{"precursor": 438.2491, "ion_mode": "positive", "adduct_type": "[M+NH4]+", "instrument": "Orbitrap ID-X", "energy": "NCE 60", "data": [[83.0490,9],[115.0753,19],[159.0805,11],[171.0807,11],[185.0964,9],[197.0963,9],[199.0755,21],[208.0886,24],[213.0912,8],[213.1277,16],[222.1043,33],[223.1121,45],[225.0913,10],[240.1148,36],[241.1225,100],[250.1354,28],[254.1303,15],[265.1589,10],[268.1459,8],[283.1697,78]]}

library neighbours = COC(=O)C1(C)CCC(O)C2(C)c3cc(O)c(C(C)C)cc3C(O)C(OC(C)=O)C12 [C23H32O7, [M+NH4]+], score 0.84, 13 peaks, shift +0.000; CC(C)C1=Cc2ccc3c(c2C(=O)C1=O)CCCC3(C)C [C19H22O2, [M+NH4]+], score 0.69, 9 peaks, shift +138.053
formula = C23H32O7
class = Diterpenoids
smiles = c1c(C(C)C)cc2c(c1O)C1(C)C(O)CCC(C)(C(=O)OC)C1C(OC(C)=O)C2O
